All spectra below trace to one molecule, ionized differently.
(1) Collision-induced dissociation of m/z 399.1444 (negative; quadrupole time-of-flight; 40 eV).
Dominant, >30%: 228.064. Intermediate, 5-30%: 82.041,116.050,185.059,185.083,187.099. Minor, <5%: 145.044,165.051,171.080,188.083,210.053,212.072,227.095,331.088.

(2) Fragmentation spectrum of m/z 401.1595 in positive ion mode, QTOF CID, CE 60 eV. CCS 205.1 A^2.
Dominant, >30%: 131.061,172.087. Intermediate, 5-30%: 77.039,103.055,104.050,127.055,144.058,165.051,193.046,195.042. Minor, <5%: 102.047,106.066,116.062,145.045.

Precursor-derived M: 400.1517 from 399.1444 as [M-H]-; 400.1522 from 401.1595 as [M+H]+.
formula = C21H19F3N4O
fragments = from the [M+H]+ precursor, 195.042 C11H6F3+; 193.046 C11H7F2O+; 172.087 C10H10N3+; 165.051 C10H7F2+; 127.055 C10H7+
smiles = Cc1nc(C(NC(=O)C2CC2c2ccc(C(F)(F)F)cc2)c2ccccc2)n[nH]1
